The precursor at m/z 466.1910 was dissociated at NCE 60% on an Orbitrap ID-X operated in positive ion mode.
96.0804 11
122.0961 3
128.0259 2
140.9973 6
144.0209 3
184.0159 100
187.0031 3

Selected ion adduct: [M+H]+
Possible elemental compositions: C22H29F2N5S2 (+1.0 ppm), C23H29ClFN3O4 (+1.4 ppm), C12H27F3N9O5P (+2.7 ppm), C23H32ClN3O3S (-3.4 ppm); 110 CHNOPSFCl formulas within 5 ppm
From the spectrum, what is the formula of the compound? C23H29ClFN3O4
Major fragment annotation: 184.0159 C8H7ClNO2+, 122.0961 C8H12N+, 96.0804 C6H10N+
Please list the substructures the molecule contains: amide; methoxy; tertiary amine; aniline nitrogen; benzene ring; piperidine; aryl fluoride
Connectivity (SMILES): COc1cc(N)c(Cl)cc1C(=O)NC1CCN(CCCOc2ccc(F)cc2)CC1OC
Best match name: cisapride
